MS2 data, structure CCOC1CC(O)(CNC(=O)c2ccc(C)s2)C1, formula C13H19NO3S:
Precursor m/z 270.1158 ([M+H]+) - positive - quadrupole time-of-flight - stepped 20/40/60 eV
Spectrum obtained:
above 30% of base peak: 125.006 [C6H5OS+]. 5-30%: 82.065 [C5H8N+]; 97.011 [C5H5S+]; 206.064 [C11H12NOS+].
